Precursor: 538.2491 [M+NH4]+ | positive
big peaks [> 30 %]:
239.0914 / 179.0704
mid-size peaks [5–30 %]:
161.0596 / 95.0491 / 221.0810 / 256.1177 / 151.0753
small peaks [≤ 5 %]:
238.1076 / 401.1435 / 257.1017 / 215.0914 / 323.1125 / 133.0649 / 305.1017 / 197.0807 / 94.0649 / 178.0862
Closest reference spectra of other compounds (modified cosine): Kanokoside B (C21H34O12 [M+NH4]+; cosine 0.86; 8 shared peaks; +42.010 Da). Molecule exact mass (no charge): 520.2156. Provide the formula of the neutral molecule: C23H36O13. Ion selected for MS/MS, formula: C23H40NO13+. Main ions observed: 239.0914 C12H15O5+; 221.0810 C12H13O4+; 179.0704 C10H11O3+; 161.0596 C10H9O2+; 151.0753 C9H11O2+; 95.0491 C6H7O+. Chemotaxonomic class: Terpene glycosides. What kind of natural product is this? Terpenoids > Monoterpenoids. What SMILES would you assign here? CC(=O)OCC1(O)C(O)CC2C(COC3OC(CO)C(O)C(O)C3O)=COC(OC(=O)CC(C)C)C21. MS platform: Orbitrap ID-X. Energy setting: 20% (normalized).
